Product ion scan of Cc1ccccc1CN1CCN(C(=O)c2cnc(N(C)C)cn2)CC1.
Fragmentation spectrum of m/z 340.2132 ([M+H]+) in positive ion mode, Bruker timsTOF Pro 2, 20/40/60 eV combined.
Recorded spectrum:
Peak | Mass | rel_int (%) | annotation
----- | ----- | ----- | -----
1 | 340.213 | 100 | C19H26N5O+
2 | 105.071 | 93 | C8H9+
3 | 150.067 | 88 | C7H8N3O+
4 | 95.061 | 60 | C5H7N2+
5 | 80.037 | 16 | C4H4N2+
6 | 122.072 | 16 | C6H8N3+
7 | 234.135 | 16 | C11H16N5O+
8 | 193.109 | 10 | C9H13N4O+
CCS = 189.4
